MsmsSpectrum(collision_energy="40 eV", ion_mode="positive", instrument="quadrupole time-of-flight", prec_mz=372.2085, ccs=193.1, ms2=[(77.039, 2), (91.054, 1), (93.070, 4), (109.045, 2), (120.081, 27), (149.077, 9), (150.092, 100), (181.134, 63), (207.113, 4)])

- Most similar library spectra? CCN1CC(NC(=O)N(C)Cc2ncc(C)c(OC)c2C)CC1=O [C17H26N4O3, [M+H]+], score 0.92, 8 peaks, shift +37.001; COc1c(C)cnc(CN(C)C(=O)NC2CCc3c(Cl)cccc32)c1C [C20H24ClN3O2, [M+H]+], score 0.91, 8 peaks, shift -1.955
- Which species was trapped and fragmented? [M+H]+
- Suggest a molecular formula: C21H26FN3O2
- Note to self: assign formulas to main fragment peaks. 207.113 C11H15N2O2+; 181.134 C10H17N2O+; 150.092 C9H12NO+; 149.077 C10H10F+; 120.081 C8H10N+
- Total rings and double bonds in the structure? 10
- Which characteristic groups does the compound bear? methoxy, urea, benzene ring, pyridine, aryl fluoride
- Give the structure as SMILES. COc1c(C)cnc(CN(C)C(=O)NC2CCCc3ccc(F)cc32)c1C
